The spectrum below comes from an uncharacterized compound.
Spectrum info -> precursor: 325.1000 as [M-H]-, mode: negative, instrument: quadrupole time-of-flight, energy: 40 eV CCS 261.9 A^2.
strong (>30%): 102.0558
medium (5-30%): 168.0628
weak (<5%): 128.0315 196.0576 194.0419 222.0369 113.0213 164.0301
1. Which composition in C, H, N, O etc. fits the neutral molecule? C15H16F2N2O4
2. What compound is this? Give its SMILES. CC(C(=O)O)N(C)C(=O)C1CCN(c2cc(F)cc(F)c2)C1=O
